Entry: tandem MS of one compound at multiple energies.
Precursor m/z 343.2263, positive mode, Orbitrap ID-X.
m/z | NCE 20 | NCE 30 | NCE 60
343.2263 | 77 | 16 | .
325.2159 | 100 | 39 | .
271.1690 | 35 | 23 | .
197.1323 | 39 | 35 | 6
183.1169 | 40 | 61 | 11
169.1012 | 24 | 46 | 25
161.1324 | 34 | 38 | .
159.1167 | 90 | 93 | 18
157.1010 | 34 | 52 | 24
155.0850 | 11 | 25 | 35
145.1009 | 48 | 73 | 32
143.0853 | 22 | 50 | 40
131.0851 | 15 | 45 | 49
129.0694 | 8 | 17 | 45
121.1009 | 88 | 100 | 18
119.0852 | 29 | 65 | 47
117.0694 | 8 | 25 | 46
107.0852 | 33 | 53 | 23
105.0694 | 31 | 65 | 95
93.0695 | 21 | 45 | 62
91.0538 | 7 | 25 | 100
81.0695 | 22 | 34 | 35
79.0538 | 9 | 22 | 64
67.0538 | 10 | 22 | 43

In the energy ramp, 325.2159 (C22H29O2+) starts as the base peak and 91.0538 (C7H7+) ends as it.
Note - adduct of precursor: [M+H-H2O]+. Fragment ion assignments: 325.2159 C22H29O2+; 271.1690 C18H23O2+; 197.1323 C15H17+; 183.1169 C14H15+; 169.1012 C13H13+; 161.1324 C12H17+; 159.1167 C12H15+; 157.1010 C12H13+. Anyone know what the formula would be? C22H32O4. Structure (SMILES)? CC#CCC(C)C(O)C=CC1C(O)CC2CC(=CCCCC(=O)O)CC21. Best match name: Iloprost.
